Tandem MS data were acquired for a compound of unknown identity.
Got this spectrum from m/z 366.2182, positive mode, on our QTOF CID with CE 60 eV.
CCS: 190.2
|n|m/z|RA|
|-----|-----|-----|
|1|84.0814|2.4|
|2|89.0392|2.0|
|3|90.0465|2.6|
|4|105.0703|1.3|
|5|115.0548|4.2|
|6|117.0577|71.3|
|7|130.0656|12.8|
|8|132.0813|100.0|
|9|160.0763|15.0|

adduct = [M+H]+
formula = C22H27N3O2
smiles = COc1cccc(NC2CCN(C(=O)C3CCCc4cccnc43)CC2)c1
